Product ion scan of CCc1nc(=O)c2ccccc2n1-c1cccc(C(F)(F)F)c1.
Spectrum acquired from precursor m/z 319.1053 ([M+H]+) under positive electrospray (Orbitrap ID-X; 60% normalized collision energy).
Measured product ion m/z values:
M/Z | abundance | Ion
56.0494 | 50 | 
195.0678 | 13 | 
200.0680 | 37 | 
216.0620 | 17 | 
244.0568 | 50 | 
264.0630 | 100 | 
303.0740 | 34 | C16H10F3N2O+
319.1051 | 76 | C17H14F3N2O+
